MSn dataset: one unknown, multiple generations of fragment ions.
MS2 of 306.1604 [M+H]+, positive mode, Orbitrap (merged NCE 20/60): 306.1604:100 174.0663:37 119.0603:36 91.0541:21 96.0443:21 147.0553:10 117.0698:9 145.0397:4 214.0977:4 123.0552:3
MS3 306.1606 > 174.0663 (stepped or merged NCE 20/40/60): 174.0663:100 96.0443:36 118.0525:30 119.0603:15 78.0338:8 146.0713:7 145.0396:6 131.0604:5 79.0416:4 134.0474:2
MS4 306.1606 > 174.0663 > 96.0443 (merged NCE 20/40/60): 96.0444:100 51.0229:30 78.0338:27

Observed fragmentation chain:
C19H20N3O+ -(C10H12)-> C9H8N3O+ -(C4H2N2)-> C5H6NO+
Predicted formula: C19H19N3O
Structure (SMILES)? O=C(c1cnc2ccccn12)N1CCC(Cc2ccccc2)C1
